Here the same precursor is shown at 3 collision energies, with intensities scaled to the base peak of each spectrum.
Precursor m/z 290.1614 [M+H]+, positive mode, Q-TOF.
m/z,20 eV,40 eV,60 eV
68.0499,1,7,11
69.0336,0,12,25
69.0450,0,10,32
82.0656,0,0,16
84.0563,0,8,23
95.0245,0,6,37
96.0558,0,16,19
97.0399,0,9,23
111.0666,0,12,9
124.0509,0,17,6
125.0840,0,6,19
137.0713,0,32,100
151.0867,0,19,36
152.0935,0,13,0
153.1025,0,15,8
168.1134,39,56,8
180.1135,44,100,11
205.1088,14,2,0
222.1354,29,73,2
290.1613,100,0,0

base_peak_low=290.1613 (C14H20N5O2+); base_peak_high=137.0713 (C7H9N2O+)
1. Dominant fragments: 222.1354 C10H16N5O+; 180.1135 C9H14N3O+; 168.1134 C8H14N3O+; 151.0867 C8H11N2O+; 137.0713 C7H9N2O+; 124.0509 C5H6N3O+; 97.0399 C4H5N2O+; 96.0558 C4H6N3+
2. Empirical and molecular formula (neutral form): C14H19N5O2
3. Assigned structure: c1(Cn2cc(NC(=O)C(C)(C)C)cn2)noc(C2CC2)n1
